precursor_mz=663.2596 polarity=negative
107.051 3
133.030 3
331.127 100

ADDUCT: [2M-H]-
FORMULA: C18H18F2N2O2
PRECURSOR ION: C36H35F4N4O4-
FRAGMENTS: 331.127 C18H17F2N2O2-
SMILES: O=C(Cc1ccccc1O)NC1CCN(c2ccc(F)cc2F)C1
NAME: N-[1-(2,4-difluorophenyl)pyrrolidin-3-yl]-2-(2-hydroxyphenyl)acetamide
INSTRUMENT: Bruker timsTOF Pro 2
COLLISION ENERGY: 40 eV
CCS: 241.1
